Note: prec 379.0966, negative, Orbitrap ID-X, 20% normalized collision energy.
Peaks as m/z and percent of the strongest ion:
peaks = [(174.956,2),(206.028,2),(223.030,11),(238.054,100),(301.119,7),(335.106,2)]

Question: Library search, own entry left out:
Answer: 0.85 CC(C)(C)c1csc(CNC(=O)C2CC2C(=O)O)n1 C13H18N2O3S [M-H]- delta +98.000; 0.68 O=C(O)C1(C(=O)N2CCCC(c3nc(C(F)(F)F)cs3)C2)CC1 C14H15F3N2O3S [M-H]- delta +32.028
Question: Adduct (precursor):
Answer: [M-H]-
Question: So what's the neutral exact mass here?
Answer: 380.1042
Question: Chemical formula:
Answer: C17H20N2O6S
Question: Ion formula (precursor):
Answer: C17H19N2O6S-
Question: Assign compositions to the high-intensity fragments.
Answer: 301.119 C16H17N2O4-; 238.054 C11H12NO3S-
Question: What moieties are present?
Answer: carboxylic acid; amide; lactam; methoxy; thioether; benzene ring
Question: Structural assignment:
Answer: COc1cccc(OC)c1C(=O)NC1C(=O)N2C1SC(C)(C)C2C(=O)O
Question: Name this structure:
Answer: methicillin
Question: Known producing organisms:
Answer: Tanacetum argenteum
